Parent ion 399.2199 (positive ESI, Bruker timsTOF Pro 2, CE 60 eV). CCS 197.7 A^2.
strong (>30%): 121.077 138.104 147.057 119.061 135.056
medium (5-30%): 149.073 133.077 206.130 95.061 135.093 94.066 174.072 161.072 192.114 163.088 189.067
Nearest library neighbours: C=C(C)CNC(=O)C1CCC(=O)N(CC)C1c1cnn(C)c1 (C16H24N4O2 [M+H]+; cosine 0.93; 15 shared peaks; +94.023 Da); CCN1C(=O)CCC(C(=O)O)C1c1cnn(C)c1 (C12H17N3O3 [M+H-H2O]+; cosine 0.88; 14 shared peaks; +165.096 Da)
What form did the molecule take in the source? [M+H]+
Exact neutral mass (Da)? 398.2118
Deduce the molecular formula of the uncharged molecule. C22H27FN4O2
Ring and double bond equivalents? 11
Write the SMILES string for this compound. CCN1C(=O)CCC(C(=O)N2CCc3cc(F)cc(C)c3C2)C1c1cnn(C)c1
